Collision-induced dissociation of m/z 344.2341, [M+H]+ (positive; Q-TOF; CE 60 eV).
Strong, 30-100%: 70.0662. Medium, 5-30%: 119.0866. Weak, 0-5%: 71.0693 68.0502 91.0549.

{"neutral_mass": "343.2260", "precursor_ion": "C20H30N3O2+", "fragments": "119.0866 C9H11+, 70.0662 C4H8N+", "diagnostic_ions": "91.0549 = benzyl/tropylium, 70.0662 = pyrrolinium (proline/pyrrolidine immonium)", "formula": "C20H29N3O2", "rdbe": "8", "groups": "amide; urea; benzene ring; pyrrolidine", "smiles": "Cc1ccc(CC(C)NC(=O)N2CCCC2C(=O)NC2CC2)c(C)c1"}
